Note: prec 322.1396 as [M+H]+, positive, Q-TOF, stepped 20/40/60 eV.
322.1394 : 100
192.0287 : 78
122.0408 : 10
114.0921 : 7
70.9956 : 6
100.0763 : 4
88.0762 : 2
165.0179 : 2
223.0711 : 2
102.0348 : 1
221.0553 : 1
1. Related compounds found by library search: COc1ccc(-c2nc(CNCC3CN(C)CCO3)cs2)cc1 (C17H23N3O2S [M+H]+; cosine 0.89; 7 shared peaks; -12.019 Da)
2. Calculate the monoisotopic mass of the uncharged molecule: 321.1311
3. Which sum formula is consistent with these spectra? C16H20FN3OS
4. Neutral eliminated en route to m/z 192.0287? C6H14N2O
5. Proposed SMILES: CN1CCOC(CNCc2csc(-c3ccccc3F)n2)C1
